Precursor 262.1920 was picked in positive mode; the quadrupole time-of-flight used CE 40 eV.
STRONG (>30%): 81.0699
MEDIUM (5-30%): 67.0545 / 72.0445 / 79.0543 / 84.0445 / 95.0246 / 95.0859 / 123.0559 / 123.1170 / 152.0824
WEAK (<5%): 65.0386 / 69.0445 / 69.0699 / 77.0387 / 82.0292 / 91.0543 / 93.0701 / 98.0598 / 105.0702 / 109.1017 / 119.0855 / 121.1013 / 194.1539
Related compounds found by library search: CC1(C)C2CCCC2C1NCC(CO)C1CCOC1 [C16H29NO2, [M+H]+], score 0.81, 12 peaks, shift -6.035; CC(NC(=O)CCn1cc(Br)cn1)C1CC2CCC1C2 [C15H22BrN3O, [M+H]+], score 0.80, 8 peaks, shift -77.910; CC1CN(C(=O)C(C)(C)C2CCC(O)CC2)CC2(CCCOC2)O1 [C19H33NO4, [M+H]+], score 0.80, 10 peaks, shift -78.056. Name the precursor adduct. [M+H]+. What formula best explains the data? C15H23N3O. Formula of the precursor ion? C15H24N3O+. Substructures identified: amide, imidazole. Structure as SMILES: c1cn(CCC(=O)N2CC3(CCC3)C2C(C)C)cn1.
